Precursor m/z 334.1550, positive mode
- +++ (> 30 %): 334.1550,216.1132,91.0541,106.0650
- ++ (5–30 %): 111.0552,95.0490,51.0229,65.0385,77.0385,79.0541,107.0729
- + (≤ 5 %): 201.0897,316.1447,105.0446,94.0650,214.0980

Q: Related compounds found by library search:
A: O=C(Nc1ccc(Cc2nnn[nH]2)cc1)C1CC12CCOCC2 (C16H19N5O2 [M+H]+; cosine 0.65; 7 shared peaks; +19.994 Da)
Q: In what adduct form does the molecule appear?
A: [M+H]+
Q: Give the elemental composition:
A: C20H19N3O2
Q: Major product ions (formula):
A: 216.1132 C12H14N3O+, 111.0552 C5H7N2O+, 106.0650 C7H8N+, 95.0490 C6H7O+, 91.0541 C7H7+
Q: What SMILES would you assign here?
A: Cc1ccc(Oc2ccc(N(C)C(=O)Cc3ccccc3)cc2)nn1
Q: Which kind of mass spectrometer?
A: Orbitrap ID-X, MSn scans merged into one pseudo-MS2
Q: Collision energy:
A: stepped or merged NCE 20/40/45/60
